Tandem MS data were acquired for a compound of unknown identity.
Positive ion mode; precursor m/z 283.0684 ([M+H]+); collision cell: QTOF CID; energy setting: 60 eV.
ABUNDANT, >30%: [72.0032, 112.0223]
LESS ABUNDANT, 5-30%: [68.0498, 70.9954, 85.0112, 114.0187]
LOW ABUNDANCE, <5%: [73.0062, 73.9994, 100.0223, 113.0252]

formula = C11H14N4OS2
smiles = Cc1csc(CNC(=O)NCc2nc(C)cs2)n1
